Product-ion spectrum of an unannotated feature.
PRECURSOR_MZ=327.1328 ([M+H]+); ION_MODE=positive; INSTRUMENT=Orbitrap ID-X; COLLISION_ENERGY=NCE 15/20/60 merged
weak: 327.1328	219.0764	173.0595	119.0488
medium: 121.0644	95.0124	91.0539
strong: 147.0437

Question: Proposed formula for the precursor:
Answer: C18H19N2O4+
Question: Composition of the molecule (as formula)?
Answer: C18H18N2O4
Question: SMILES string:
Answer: COc1ccc(CNC(=O)NCc2ccc(-c3ccco3)o2)cc1
